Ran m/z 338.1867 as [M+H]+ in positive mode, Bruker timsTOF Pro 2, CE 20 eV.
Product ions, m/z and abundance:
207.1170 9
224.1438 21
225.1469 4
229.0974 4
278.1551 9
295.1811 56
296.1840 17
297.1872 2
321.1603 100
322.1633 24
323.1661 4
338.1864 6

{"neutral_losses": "H3N (ammonia) to 321.1603; CHNO (isocyanic acid) to 295.1811", "formula": "C20H23N3O2", "smiles": "NC(=O)NCCC(=O)N1CCc2ccccc2C1Cc1ccccc1", "name": "[3-(1-benzyl-1,2,3,4-tetrahydroisoquinolin-2-yl)-3-oxopropyl]urea"}
